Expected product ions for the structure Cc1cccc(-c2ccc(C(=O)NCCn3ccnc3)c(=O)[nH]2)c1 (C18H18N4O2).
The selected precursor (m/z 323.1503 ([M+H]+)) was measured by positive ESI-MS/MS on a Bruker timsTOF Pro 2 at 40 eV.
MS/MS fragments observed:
129.0702 (20)
193.0762 (73) C13H9N2+
211.0872 (999) C13H11N2O+
212.0714 (462) C13H10NO2+
255.1133 (337) C15H15N2O2+
